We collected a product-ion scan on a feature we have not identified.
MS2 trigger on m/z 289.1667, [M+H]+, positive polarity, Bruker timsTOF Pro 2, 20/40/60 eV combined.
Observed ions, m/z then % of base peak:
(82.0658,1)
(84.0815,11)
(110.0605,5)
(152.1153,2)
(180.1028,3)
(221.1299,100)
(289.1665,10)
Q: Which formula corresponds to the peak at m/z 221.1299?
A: C12H17N2O2+
Q: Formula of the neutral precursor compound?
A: C15H20N4O2
Q: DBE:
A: 8
Q: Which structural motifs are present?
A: amide, pyrrolidine, pyrazole
Q: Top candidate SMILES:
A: C1CC(Cn2cccn2)N(C(=O)Cc2c(C)noc2C)C1
